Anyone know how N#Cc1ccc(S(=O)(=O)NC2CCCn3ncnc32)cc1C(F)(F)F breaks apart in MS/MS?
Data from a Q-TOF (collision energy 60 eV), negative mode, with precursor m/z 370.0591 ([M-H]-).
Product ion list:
#1 68.025, 22% = C2H2N3-
#2 93.020, 3% = C3HN4-
#3 98.004, 2% = C7N-
#4 118.010, 3%
#5 130.010, 8% = C8HFN-
#6 138.016, 3%
#7 145.021, 2%
#8 150.016, 31% = C8H2F2N-
#9 158.023, 3%
#10 163.012, 4%
#11 170.022, 97% = C8H3F3N-
#12 183.017, 8%
#13 185.033, 100%
#14 186.017, 49%
Ion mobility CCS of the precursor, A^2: 174.4
